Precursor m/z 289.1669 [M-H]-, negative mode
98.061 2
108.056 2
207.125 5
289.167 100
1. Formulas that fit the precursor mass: C15H22N4O2 (-0.3 ppm), C15H30OS2 (+1.3 ppm), C10H22F4N4O (+4.1 ppm), C14H26O6 (+4.3 ppm); 8 CHNOPSFCl formulas within 5 ppm
2. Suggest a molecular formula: C15H22N4O2
3. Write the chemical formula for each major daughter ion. 207.125 C10H15N4O-
4. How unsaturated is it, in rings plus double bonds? 7
5. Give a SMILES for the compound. Cc1nccc(NC2COCCC2NC(=O)C2CC2C)n1
6. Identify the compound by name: 2-methyl-N-[(3S,4S)-3-[(2-methylpyrimidin-4-yl)amino]oxan-4-yl]cyclopropane-1-carboxamide
7. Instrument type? Orbitrap ID-X
8. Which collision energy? NCE 20
